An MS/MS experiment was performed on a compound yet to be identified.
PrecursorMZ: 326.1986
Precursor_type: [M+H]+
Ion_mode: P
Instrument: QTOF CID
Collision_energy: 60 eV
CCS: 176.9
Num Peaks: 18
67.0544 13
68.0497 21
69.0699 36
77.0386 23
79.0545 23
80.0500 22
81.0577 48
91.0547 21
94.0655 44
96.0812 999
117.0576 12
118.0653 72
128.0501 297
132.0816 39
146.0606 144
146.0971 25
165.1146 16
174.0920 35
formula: C18H23N5O
smiles: O=C(CCN1CCCC1Cn1cncn1)N1CCc2ccccc21
